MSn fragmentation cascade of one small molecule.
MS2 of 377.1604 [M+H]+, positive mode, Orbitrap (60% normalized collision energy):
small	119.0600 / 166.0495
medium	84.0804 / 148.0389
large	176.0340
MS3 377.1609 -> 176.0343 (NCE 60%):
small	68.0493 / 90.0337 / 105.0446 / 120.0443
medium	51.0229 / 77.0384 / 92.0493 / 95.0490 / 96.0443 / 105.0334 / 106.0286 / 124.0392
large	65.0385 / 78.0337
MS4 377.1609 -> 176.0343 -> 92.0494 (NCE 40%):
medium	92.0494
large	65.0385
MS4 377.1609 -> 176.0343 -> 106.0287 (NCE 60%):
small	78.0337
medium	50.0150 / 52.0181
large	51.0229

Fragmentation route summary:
C21H21N4O3+ -(C12H15N3)-> C9H6NO3+ -(C3O3)-> C6H6N+
C21H21N4O3+ -(C12H15N3)-> C9H6NO3+ -(C3H2O2)-> C6H4NO+
Question: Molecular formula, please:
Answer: C21H20N4O3
Question: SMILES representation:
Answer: O=C1COc2ccc(C(=O)N3CCCCC3c3nc4ccccc4[nH]3)cc2N1
